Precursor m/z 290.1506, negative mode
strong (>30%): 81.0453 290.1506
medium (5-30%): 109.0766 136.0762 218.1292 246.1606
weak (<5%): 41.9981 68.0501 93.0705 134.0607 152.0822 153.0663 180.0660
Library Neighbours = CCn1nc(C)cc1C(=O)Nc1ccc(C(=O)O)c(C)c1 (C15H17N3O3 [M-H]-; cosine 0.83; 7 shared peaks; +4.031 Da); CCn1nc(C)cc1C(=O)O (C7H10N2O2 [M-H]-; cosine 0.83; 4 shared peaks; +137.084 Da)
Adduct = [M-H]-
Candidate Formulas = C13H23F2N3S (-0.7 ppm), C15H21N3O3 (-1.4 ppm), C10H22ClN7O (+1.5 ppm), C15H24ClF2N (+4.6 ppm); 8 CHNOPSFCl formulas within 5 ppm
Formula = C15H21N3O3
Fragments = 246.1606 C14H20N3O-, 136.0762 C8H10NO-, 81.0453 C4H5N2-
Groups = carboxylic acid; amide; piperidine; pyrazole
Smiles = C1CN(C(=O)c2cc(C)nn2CC)CCC12CC2C(=O)O
Instrument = Orbitrap ID-X
Collision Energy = NCE 30
